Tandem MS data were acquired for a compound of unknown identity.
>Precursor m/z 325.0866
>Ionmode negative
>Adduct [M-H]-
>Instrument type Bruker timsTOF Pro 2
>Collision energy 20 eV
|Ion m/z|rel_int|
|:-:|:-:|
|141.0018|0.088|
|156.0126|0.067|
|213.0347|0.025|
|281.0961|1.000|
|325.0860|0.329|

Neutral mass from [M-H]-: 325.0866 + 1.0073 = 326.0939 Da.
formula_candidates=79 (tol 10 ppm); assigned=C14H18N2O5S; error=+0.7 ppm; rdbe=7
Can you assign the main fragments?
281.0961 C13H17N2O3S-, loss of carbon dioxide (CO2)
156.0126 C6H6NO2S-, loss of C8H11NO3
141.0018 C6H5O2S-, loss of C8H12N2O3
Solution: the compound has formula C14H18N2O5S and SMILES CCC1CC1NC(=O)CNS(=O)(=O)c1ccc(C(=O)O)cc1.
